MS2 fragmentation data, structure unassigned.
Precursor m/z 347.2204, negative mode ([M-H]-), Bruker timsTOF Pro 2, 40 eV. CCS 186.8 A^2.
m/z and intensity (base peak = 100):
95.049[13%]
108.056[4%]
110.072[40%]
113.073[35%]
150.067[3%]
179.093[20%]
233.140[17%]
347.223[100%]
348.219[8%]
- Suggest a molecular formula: C17H28N6O2
- Proposed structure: CCN1CCN(C2CCN(CC(=O)Nc3cc(C)nn3C)CC2)C1=O
